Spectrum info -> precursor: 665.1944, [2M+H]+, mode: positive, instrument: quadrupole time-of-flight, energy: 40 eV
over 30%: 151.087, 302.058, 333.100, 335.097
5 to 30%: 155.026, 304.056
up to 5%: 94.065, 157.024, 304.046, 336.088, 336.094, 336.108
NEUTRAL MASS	332.0928
FRAGMENTS	333.100 C17H18ClN2O3+; 302.058 C16H13ClNO3+; 155.026 C8H8ClO+; 151.087 C8H11N2O+; 94.065 C6H8N+
FORMULA	C17H17ClN2O3
GROUPS	amide, methoxy, benzene ring, aryl chloride
SMILES	CNC(=O)c1cccc(NC(=O)Cc2cc(Cl)ccc2OC)c1
